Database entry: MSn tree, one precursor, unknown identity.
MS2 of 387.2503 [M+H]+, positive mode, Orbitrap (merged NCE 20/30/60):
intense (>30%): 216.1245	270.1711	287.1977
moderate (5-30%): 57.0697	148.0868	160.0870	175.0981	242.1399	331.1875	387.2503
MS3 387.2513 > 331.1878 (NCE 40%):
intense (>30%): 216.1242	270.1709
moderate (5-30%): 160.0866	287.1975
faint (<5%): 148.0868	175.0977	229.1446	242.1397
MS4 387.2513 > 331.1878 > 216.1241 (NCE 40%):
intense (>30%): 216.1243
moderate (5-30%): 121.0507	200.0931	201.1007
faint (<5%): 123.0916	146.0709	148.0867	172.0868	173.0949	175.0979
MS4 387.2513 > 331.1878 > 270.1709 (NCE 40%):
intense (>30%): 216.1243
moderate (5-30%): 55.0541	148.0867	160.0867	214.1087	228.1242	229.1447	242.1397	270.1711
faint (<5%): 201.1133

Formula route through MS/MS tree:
C20H31N6O2+ -(C4H8)-> C16H23N6O2+ -(C5H9NO2)-> C11H14N5+
C20H31N6O2+ -(C4H8)-> C16H23N6O2+ -(CH3NO2)-> C15H20N5+
1. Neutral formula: C20H30N6O2
2. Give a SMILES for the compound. C(=O)(NC1CCN(c2nccnc2-n2nc(C)c(C)c2C)CC1)OC(C)(C)C
3. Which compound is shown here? tert-butyl N-{1-[3-(3,4,5-trimethyl-1H-pyrazol-1-yl)pyrazin-2-yl]piperidin-4-yl}carbamate
